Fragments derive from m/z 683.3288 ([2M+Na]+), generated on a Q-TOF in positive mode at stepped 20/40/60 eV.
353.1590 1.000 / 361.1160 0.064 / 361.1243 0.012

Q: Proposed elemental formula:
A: C17H22N4O3
Q: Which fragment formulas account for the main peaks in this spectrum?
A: 353.1590 C17H22N4NaO3+
